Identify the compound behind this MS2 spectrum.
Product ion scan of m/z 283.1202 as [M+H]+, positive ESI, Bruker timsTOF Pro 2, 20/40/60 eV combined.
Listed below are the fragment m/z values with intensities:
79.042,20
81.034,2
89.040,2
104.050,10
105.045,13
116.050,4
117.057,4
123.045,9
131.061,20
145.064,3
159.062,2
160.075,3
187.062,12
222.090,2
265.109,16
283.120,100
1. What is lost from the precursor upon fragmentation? H2O (water) to 265.109
2. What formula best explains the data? C15H14N4O2
3. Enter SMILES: Cc1cc(C(=O)Nc2cc(-c3cccnc3)n[nH]2)c(C)o1
